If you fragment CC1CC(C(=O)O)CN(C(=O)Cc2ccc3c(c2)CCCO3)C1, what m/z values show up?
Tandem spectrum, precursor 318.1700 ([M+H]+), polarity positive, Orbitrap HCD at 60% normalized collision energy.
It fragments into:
Tall: 98.0960 [C6H12N+] / 147.0800 [C10H11O+]
Medium: 91.0538 [C7H7+] / 119.0488 [C8H7O+] / 126.0909 [C7H12NO+] / 137.0593 [C8H9O2+]
Short: 56.0492 [C3H6N+] / 81.0695 [C6H9+] / 144.1015 [C7H14NO2+]
